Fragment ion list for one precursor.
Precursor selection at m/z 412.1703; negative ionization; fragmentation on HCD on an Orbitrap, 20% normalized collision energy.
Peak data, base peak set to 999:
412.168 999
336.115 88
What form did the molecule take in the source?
[M-H]-
Monoisotopic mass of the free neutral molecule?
413.1773
Formula, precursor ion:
C22H26N3O3S-
Formula:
C22H27N3O3S
Which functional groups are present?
methoxy; benzene ring; pyridine; thiazole
Can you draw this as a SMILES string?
C1CC(Nc2cc(=O)n(C)c3ccc(-c4cncs4)cc23)CCC1OCCOC
Compound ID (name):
CD38 inhibitor 1
